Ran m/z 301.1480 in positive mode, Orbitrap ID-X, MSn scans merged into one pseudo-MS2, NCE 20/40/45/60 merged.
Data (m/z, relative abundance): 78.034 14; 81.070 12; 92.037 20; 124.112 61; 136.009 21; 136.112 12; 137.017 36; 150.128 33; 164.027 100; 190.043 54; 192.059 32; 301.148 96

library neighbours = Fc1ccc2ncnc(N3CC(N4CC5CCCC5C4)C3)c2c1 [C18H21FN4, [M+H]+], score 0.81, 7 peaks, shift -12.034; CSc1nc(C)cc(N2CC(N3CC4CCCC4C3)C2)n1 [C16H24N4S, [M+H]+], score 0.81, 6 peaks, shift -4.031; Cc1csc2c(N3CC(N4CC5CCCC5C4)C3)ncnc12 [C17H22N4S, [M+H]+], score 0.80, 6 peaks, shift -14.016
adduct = [M+H]+
candidate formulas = C16H20N4S (-0.5 ppm), C15H22ClFN2O (+0.8 ppm), C12H23ClF2N2O2 (-3.0 ppm); 16 CHNOPSFCl formulas within 5 ppm
formula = C16H20N4S
fragments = 190.043 C9H8N3S+, 164.027 C7H6N3S+, 124.112 C8H14N+
rdbe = 9
smiles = c1cc2sc(N3CC(N4CC5CCCC5C4)C3)nc2cn1
name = 3-{octahydrocyclopenta[c]pyrrol-2-yl}-1-{[1,3]thiazolo[4,5-c]pyridin-2-yl}azetidine
